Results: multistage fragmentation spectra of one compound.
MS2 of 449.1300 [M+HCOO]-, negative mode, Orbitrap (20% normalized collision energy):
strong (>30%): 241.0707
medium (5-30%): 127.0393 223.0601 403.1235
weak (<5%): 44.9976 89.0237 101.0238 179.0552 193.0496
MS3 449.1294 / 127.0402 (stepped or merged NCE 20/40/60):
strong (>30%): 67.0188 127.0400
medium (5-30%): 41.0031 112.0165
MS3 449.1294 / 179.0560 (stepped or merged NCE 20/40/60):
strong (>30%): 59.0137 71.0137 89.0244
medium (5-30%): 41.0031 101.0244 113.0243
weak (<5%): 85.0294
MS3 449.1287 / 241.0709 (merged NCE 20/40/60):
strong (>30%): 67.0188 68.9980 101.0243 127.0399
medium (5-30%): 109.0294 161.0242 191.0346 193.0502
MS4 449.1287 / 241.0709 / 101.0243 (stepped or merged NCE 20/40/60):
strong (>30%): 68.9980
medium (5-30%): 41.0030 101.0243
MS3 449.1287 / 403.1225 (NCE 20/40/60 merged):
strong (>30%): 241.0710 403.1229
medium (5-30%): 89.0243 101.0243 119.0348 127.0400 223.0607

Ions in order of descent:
C18H25O13-, minus C12H18O10 gives C6H7O3-
C18H25O13-, minus C12H14O7 gives C6H11O6-
C18H25O13-, minus C7H12O7 gives C11H13O6-, minus C7H8O3 gives C4H5O3-
C18H25O13-, minus CH2O2 gives C17H23O11-
FORMULA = C17H24O11
SMILES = COC(=O)C1=COC(OC2OC(CO)C(O)C(O)C2O)C2C1C=CC2(O)CO
NAME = Gardenoside
REPORTED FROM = Gardenia jasminoides, Galium mollugo, Catunaregam nilotica, Tocoyena formosa and 3 more
